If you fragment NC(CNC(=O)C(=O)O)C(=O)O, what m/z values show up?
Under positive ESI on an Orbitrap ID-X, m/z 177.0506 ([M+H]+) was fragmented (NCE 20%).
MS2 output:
productMz = { 177.0508,160.0240,131.0450,116.0340,106.9998,105.0656,88.0390,87.0550,70.0285,59.0602 };
int = { 8,20,15,88,8,34,100,56,25,82 };
label = ["C5H9N2O5+","C5H6NO5+","C4H7N2O3+","C4H6NO3+","C5HNO2+","C3H9N2O2+","C3H6NO2+","C3H7N2O+","C3H4NO+","C2H7N2+"]
